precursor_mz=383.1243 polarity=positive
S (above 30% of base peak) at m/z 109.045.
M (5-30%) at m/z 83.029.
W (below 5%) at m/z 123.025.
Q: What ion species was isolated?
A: [M+H]+
Q: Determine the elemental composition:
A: C18H20F2N2O3S
Q: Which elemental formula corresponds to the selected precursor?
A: C18H21F2N2O3S+
Q: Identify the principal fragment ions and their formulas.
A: 109.045 C7H6F+
Q: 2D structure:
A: CCN(CC)S(=O)(=O)c1ccc(F)c(C(=O)NCc2ccc(F)cc2)c1
Q: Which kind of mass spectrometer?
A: Bruker timsTOF Pro 2
Q: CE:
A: 60 eV
Q: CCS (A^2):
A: 191.3
